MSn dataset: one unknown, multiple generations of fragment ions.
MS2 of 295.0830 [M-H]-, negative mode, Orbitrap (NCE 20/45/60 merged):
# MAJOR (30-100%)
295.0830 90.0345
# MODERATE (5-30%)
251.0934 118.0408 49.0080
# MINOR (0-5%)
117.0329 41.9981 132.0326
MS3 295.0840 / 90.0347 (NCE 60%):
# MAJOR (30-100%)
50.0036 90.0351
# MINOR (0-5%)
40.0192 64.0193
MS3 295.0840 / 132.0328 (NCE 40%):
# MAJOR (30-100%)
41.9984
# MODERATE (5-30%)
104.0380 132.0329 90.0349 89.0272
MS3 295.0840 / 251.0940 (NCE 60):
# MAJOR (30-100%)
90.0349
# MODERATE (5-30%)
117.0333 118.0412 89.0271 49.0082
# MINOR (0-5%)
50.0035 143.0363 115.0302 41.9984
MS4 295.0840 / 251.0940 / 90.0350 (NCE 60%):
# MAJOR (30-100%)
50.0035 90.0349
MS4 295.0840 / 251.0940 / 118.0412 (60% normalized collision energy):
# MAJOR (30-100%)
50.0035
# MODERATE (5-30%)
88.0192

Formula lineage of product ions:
C15H11N4O3-, minus CO2 gives C14H11N4O-, minus C8H7NO gives C6H4N3-
formula: C15H12N4O3
smiles: O=C(O)c1cccc(CNC(=O)c2ccc3n[nH]nc3c2)c1
